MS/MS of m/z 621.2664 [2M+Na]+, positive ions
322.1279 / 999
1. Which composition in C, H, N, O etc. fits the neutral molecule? C15H17N5O2
2. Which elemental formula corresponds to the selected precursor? C30H34N10NaO4+
3. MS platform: Bruker timsTOF Pro 2
4. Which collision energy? 20/40/60 eV combined
5. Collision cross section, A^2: 248.5
